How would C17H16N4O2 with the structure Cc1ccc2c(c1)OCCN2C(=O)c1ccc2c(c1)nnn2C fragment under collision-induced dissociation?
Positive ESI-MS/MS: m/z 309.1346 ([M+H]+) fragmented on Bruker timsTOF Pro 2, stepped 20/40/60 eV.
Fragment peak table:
strong (>30%): 133.0638 309.1352
medium (5-30%): 104.0502 132.0459 148.0767 160.0514
weak (<5%): 117.0219 189.0780 253.1093
CCS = 174.7
